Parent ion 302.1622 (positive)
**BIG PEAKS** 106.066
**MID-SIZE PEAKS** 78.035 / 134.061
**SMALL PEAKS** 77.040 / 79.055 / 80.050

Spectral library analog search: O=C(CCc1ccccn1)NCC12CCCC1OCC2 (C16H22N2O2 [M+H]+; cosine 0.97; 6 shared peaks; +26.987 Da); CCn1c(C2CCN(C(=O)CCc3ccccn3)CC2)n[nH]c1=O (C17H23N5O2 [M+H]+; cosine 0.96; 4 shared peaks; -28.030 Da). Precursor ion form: [M+H]+. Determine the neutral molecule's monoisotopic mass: 301.1539. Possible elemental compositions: C12H20FN5O3 (-0.3 ppm), C7H21ClFN9O (+2.5 ppm), C15H19N5O2 (+3.5 ppm), C20H19N3 (-9.9 ppm); 22 CHNOPSFCl formulas within 10 ppm. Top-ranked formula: C15H19N5O2. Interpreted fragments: 134.061 C8H8NO+; 106.066 C7H8N+; 78.035 C5H4N+. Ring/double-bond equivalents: 9. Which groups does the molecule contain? amide, pyridine, piperidine. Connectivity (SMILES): c1ccc(CCC(=O)N2CCC(c3nc(=O)[nH][nH]3)CC2)nc1. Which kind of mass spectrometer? Bruker timsTOF Pro 2. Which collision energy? 60 eV. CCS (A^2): 164.3.
